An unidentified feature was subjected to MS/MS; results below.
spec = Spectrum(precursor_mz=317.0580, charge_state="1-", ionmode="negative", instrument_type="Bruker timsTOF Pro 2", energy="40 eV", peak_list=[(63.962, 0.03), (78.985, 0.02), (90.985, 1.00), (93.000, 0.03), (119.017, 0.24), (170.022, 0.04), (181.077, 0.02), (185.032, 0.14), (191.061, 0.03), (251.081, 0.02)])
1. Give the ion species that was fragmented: [M-H]-
2. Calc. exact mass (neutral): 318.0650
3. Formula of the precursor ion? C13H12F3N2O2S-
4. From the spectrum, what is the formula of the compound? C13H13F3N2O2S
5. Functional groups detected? aniline nitrogen; nitrile; benzene ring; trifluoromethyl
6. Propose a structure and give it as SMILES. N#Cc1ccc(C(F)(F)F)c(NCC2CCCS2(=O)=O)c1
7. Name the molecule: 3-{[(1,1-dioxo-1lambda6-thiolan-2-yl)methyl]amino}-4-(trifluoromethyl)benzonitrile
